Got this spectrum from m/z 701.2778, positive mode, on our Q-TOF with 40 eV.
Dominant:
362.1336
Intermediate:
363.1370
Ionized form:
[2M+Na]+
Calculate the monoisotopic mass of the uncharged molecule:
339.1439
MolecularFormula:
C16H25N3OS2
Give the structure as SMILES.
CCSC1CCC(N(C)C(=O)NCc2csc(C3CC3)n2)C1
